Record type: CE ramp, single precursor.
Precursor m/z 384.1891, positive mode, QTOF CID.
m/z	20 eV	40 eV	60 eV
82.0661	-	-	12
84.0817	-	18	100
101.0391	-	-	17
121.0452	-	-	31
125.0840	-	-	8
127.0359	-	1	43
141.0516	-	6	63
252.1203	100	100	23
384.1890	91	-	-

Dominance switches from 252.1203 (C14H16F2NO+) to 84.0817 (C5H10N+) across the collision energy range.
Q: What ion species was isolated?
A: [M+H]+
Q: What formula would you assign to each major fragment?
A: 252.1203 C14H16F2NO+, 141.0516 C8H7F2+, 127.0359 C7H5F2+, 121.0452 C8H6F+, 101.0391 C8H5+, 84.0817 C5H10N+, 82.0661 C5H8N+
Q: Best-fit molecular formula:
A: C22H23F2N3O
Q: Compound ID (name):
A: 3-(2,5-difluorophenyl)-1-{2-[(2-methyl-1H-1,3-benzodiazol-1-yl)methyl]pyrrolidin-1-yl}propan-1-one
Q: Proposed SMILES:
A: Cc1nc2ccccc2n1CC1CCCN1C(=O)CCc1cc(F)ccc1F
